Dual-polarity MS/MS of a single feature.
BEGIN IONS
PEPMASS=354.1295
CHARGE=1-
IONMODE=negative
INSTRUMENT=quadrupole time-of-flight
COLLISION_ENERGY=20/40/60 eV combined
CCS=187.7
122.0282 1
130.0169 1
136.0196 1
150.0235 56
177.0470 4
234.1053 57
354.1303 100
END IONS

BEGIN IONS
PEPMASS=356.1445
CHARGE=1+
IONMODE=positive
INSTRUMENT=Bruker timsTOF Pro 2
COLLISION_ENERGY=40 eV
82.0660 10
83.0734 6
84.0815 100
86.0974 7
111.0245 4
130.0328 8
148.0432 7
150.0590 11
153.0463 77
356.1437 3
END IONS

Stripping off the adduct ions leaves 355.1368 from 354.1295 as [M-H]-, 355.1372 from 356.1445 as [M+H]+.
Formula: C16H22FN3O3S
Fragments: from the [M+H]+ precursor, 153.0463 C7H6FN2O+, 150.0590 C5H12NO2S+, 148.0432 C5H10NO2S+, 84.0815 C5H10N+, 82.0660 C5H8N+
Smiles: CC(C)CS(=O)(=O)N1CCC(Nc2nc3cc(F)ccc3o2)CC1
Name: 5-fluoro-N-[1-(2-methylpropanesulfonyl)piperidin-4-yl]-1,3-benzoxazol-2-amine
